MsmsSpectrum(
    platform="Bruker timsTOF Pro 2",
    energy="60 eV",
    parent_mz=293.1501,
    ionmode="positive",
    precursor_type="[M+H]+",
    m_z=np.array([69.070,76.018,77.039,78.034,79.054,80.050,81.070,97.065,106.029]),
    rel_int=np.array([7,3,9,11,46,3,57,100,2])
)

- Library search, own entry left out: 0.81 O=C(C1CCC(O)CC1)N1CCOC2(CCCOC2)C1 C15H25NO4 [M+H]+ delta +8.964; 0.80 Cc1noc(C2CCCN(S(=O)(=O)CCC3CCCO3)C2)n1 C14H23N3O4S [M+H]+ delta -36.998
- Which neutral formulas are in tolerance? C15H20N2O4 (+1.8 ppm), C12H21FN2O5 (-2.1 ppm), C10H21ClN6O2 (+4.7 ppm), C15H20F4O (-7.5 ppm), C6H19F3N8S (+7.8 ppm); 23 CHNOPSFCl formulas within 10 ppm
- Candidate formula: C15H20N2O4
- Exercise: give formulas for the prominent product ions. 97.065 C6H9O+, 81.070 C6H9+, 79.054 C6H7+, 78.034 C5H4N+, 69.070 C5H9+
- SMILES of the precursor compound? CCOC(=O)c1ccc(C(=O)NCC2CCCOC2)nc1
